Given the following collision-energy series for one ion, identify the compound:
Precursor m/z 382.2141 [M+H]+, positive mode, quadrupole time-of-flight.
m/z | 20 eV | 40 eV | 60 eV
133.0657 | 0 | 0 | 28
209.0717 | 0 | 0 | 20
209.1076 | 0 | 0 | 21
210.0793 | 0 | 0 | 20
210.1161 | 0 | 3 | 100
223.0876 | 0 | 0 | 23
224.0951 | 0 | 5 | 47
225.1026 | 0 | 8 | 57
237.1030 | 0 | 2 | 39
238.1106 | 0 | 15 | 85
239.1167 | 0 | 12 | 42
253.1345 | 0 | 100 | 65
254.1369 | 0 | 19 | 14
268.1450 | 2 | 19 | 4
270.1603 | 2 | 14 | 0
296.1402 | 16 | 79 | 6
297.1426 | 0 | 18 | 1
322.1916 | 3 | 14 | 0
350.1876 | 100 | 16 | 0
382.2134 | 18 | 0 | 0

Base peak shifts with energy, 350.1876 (C21H24N3O2+) first, then 210.1161 (C14H14N2+) at the top of the ramp.
Q: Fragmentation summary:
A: 350.1876 C21H24N3O2+, 322.1916 C20H24N3O+, 296.1402 C17H18N3O2+, 270.1603 C16H20N3O+, 268.1450 C16H18N3O+, 253.1345 C16H17N2O+, 238.1106 C15H14N2O+, 237.1030 C15H13N2O+
Q: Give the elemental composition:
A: C22H27N3O3
Q: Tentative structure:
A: COc1ccc(-c2ccnc(C3CCN(C(=O)C(OC)C4CC4)CC3)n2)cc1
